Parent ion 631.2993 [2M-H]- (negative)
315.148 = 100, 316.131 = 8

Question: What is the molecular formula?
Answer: C16H20N4O3
Question: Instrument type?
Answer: Bruker timsTOF Pro 2
Question: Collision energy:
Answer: 20 eV
Question: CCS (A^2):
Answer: 244.6
